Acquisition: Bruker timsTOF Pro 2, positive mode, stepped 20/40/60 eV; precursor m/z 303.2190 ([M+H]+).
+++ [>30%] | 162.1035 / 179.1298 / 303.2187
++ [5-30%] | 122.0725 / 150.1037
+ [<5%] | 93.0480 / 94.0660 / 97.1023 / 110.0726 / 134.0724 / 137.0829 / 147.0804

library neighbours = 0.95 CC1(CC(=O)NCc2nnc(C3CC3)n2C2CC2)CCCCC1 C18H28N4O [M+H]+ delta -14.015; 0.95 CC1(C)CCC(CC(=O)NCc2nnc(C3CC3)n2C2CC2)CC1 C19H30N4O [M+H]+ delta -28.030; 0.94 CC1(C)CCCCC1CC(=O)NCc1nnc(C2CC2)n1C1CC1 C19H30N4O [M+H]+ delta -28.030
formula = C17H26N4O
groups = amide
smiles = O=C(CC1CCCCC1)NCc1nnc(C2CC2)n1C1CC1
